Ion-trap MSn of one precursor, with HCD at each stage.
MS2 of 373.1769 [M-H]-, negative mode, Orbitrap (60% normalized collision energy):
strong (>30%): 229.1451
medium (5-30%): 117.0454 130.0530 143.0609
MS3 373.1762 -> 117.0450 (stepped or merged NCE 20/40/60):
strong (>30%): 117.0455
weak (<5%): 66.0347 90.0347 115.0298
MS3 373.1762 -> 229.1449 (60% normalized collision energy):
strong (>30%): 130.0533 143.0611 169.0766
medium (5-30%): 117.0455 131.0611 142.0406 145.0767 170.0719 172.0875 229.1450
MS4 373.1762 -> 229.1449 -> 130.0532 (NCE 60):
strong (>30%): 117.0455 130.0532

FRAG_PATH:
C21H21N6O- -(C14H16N4O)-> C7H5N2-
C21H21N6O- -(C8H4N2O)-> C13H17N4- -(C5H11N2)-> C8H6N2-
Q: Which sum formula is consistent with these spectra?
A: C21H22N6O
Q: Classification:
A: Benzenoids > Benzene and substituted derivatives > N-phenylureas
Q: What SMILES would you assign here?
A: CN1CCC(NC(=O)Nc2ccc(C#N)cc2)CC1c1nc2ccccc2[nH]1
Q: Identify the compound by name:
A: Glasdegib
